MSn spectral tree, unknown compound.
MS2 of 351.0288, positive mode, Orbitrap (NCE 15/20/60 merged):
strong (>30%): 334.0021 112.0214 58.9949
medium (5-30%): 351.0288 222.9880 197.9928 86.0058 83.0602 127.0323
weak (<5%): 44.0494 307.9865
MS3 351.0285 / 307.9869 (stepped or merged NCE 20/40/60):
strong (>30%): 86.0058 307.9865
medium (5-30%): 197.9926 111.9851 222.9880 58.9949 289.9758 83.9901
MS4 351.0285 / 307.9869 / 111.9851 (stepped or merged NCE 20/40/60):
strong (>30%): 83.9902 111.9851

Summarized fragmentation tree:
C12H11ClF3N4OS+, minus C2H5N gives C10H6ClF3N3OS+, minus C6H4ClF3N2 gives C4H2NOS+
{"adduct": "[M+H]+", "formula": "C12H10ClF3N4OS", "smiles": "CC(N)c1ncc(C(=O)Nc2cc(C(F)(F)F)c(Cl)cn2)s1"}
